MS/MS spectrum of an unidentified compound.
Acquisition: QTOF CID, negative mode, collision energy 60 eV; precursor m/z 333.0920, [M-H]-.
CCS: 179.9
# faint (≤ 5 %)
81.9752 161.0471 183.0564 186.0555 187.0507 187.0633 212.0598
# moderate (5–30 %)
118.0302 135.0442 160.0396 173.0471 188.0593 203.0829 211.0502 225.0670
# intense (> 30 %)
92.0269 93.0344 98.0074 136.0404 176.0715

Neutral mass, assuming [M-H]-: 333.0920 + 1.0073 = 334.0993 Da.
Accurate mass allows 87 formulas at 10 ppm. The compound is C16H18N2O4S (+1.6 ppm, 9 rings plus double bonds).
Fragment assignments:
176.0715 C10H10NO2-, loss of C6H7NO2S
173.0471 C10H7NO2-, loss of C6H10NO2S
160.0396 C9H6NO2-, loss of C7H11NO2S
136.0404 C7H6NO2-, loss of C9H11NO2S
135.0442 C8H7O2-, loss of C8H10N2O2S
118.0302 C7H4NO-, loss of C9H13NO3S
98.0074 C4H4NS-, loss of C12H13NO4
93.0344 C6H5O-, loss of C10H12N2O3S
92.0269 C6H4O-, loss of C10H13N2O3S
Bond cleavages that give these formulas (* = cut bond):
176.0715 *Oc1cccc(C(=O)NC(*)(C)C)c1
136.0404 *NC(=O)c1cccc(O*)c1
118.0302 *NC(=O)c1cccc(*)c1
98.0074 *c1ncc(C)s1
The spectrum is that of 2-(3-{[2-(5-methyl-1,3-thiazol-2-yl)propan-2-yl]carbamoyl}phenoxy)acetic acid, C16H18N2O4S, SMILES Cc1cnc(C(C)(C)NC(=O)c2cccc(OCC(=O)O)c2)s1.
